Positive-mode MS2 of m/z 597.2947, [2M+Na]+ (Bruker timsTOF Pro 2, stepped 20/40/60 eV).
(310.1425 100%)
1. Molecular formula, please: C17H21NO3
2. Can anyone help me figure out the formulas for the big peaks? 310.1425 C17H21NNaO3+
